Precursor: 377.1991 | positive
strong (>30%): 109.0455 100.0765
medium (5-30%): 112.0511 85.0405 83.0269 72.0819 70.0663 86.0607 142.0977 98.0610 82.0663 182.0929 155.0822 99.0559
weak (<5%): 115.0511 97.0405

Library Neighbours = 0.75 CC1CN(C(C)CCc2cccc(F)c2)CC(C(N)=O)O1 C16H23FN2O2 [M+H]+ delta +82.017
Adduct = [M+H]+
Formula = C19H25FN4O3
Fragments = 112.0511 C4H6N3O+; 109.0455 C7H6F+; 100.0765 C5H10NO+; 85.0405 C3H5N2O+; 72.0819 C4H10N+
Groups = urea; benzene ring; morpholine; aryl fluoride
Smiles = CCC(Cc1ccc(F)cc1)NC(=O)N1CC(C)OC(c2nnc(C)o2)C1
Instrument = Bruker timsTOF Pro 2
Collision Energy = 60 eV
Ccs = 186.6
